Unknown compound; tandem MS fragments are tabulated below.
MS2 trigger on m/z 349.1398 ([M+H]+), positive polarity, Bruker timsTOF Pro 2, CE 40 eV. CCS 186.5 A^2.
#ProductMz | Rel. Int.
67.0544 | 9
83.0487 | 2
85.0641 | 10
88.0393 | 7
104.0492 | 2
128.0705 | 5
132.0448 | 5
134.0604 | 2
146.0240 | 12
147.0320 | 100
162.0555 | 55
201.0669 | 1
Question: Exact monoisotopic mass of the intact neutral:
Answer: 348.1321
Question: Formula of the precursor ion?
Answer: C17H21N2O6+
Question: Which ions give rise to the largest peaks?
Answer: 162.0555 C9H8NO2+, 147.0320 C8H5NO2+, 146.0240 C8H4NO2+, 132.0448 C8H6NO+, 128.0705 C6H10NO2+, 88.0393 C3H6NO2+, 85.0641 C5H9O+, 67.0544 C5H7+
Question: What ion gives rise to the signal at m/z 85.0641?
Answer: C5H9O+
Question: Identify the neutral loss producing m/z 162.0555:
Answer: C8H13NO4
Question: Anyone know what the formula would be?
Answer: C17H20N2O6
Question: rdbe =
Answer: 9
Question: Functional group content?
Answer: carboxylic acid, amide, methoxy, nitrile, benzene ring
Question: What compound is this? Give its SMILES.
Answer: O=C(COc1ccc(C#N)cc1OC)N(CC(=O)O)C1CCOCC1
